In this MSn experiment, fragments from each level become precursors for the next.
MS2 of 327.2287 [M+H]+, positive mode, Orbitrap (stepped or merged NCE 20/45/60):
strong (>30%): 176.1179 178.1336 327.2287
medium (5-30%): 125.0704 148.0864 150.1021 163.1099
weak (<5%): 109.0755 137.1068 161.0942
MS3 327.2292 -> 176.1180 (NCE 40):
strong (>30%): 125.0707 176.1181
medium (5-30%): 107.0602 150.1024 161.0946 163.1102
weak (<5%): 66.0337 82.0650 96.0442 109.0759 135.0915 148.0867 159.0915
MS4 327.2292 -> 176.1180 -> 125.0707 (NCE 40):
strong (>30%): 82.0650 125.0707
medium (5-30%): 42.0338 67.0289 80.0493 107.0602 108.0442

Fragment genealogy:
C18H27N6+ -(C8H13N3)-> C10H14N3+
Q: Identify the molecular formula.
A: C18H26N6
Q: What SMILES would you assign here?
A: n1c(C)cc(C)nc1N1CCN(c2nc(C)nc(C)c2CC)CC1
